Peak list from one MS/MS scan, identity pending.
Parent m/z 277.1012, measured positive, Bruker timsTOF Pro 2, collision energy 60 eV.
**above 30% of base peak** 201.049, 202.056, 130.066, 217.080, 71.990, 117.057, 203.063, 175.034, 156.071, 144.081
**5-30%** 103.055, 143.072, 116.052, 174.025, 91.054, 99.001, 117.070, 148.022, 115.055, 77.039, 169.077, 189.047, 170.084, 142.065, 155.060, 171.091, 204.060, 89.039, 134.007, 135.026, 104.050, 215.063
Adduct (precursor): [M+H]+. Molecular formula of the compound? C14H16N2O2S. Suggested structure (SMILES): CC(C)c1ccc(-n2ccnc2SCC(=O)O)cc1.
